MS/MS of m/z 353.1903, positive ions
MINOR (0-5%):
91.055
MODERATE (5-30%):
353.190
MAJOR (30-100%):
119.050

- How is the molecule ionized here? [M+H]+
- Exact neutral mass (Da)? 352.1821
- Possible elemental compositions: C18H28N2O3S (+2.7 ppm), C19H21FN6 (+5.3 ppm), C15H26F2N2O5 (+5.8 ppm), C18H25FN2O4 (+9.1 ppm); 45 CHNOPSFCl formulas within 10 ppm
- what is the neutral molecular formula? C18H28N2O3S
- Which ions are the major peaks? 119.050 C8H7O+; 91.055 C7H7+
- What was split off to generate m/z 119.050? C10H22N2O2S
- SMILES: Cc1ccccc1C(=O)NC1CCN(S(=O)(=O)CC(C)(C)C)CC1
- MS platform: Bruker timsTOF Pro 2
- Energy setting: 20 eV
- Collision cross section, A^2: 183.6
